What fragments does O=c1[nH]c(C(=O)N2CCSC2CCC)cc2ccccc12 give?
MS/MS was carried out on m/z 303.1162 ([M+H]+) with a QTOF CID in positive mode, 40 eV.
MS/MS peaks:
[215.084,7],
[215.079,3],
[172.041,12] <C10H6NO2+>,
[171.056,38] <C10H7N2O+>,
[162.056,3],
[144.045,100] <C9H6NO+>,
[115.059,4] <C6H11S+>,
[89.038,9],
[87.026,6] <C4H7S+>,
[85.010,3] <C4H5S+>,
[81.071,4] <C6H9+>,
[79.055,2] <C6H7+>,
[73.008,2]
Collision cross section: 168.7
